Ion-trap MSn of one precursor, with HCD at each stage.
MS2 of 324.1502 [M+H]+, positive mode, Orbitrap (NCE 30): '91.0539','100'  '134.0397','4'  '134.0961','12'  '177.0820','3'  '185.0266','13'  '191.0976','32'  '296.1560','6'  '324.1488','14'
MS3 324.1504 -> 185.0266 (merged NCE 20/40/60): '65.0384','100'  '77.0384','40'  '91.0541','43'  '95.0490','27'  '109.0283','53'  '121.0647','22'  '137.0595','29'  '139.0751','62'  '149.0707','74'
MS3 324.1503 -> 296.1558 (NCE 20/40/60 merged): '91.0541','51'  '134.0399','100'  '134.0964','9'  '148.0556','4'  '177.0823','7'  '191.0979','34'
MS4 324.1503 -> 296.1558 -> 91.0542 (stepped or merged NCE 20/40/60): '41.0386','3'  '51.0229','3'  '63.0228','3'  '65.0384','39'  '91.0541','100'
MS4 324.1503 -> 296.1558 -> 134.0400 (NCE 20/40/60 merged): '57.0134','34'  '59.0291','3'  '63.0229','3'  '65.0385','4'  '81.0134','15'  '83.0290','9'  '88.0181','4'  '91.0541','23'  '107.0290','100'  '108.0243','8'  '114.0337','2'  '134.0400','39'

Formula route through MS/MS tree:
C19H19FN3O+ -(C8H15N2)-> C11H4FNO+
C19H19FN3O+ -(CO)-> C18H19FN3+ -(C11H12FN3)-> C7H7+
C19H19FN3O+ -(CO)-> C18H19FN3+ -(C10H14N2)-> C8H5FN+
Determine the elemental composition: C19H18FN3O
SMILES: N#Cc1ccc(CN2CCN(Cc3ccccc3)C(=O)C2)c(F)c1
Which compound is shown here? 4-[(4-Benzyl-3-oxopiperazin-1-yl)methyl]-3-fluorobenzonitrile
